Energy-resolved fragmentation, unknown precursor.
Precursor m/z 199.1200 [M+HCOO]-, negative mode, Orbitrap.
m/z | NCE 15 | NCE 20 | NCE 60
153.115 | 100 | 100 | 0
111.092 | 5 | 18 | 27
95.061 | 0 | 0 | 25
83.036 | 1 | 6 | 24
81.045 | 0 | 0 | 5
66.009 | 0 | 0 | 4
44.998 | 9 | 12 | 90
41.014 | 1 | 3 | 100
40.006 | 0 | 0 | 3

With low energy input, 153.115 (C7H13N4-) is the prominent product ion; with high energy input, 41.014 (CHN2-) is.
fragments: 153.115 C7H13N4-; 111.092 C6H11N2-; 95.061 C5H7N2-; 83.036 C2H3N4-; 41.014 CHN2-
formula: C7H14N4
class: Guanidines
smiles: C(#N)NC(N)=NC(C)(C)CC
name: Guancydine
